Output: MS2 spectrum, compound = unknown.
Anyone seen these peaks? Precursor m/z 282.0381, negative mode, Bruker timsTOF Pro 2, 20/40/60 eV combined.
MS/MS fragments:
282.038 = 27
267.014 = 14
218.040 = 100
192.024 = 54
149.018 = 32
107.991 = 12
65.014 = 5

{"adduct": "[M-H]-", "neutral_mass": "283.0449", "precursor_ion": "C11H12N3O2S2-", "fragments": "218.040 C10H8N3OS-; 192.024 C8H6N3OS-; 149.018 C7H5N2S-", "formula": "C11H13N3O2S2", "rdbe": "7", "groups": "amide, thiophene, pyrazole", "name": "N-(2-methanesulfinylethyl)-3-(thiophen-2-yl)-1H-pyrazole-5-carboxamide", "smiles": "CS(=O)CCNC(=O)c1cc(-c2cccs2)n[nH]1"}
